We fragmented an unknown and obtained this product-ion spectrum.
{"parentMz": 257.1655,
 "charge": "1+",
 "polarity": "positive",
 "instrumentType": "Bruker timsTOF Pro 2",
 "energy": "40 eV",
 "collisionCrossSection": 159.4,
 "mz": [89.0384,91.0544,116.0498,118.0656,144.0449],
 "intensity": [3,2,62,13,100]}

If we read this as [M+H]+, the neutral should be 257.1655 - 1.0073 = 256.1582 Da.
Mass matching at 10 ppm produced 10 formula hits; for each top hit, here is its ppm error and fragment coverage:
C8H22ClFN6 +1.5 ppm, 56%
C16H20N2O +2.6 ppm, 100%
C11H20F4N2 +7.7 ppm, 56%
C9H17FN8 +8.6 ppm, 66%
Looks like C16H20N2O is the answer: fragments fit, +2.6 ppm, RDBE 8.
Identify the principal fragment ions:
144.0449 C9H6NO+, loss of C7H15N
118.0656 C8H8N+, loss of C8H13NO
116.0498 C8H6N+, loss of C8H15NO
The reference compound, CC(C)(CNC(=O)c1cccc2[nH]ccc12)C1CC1, has the formula C16H20N2O.
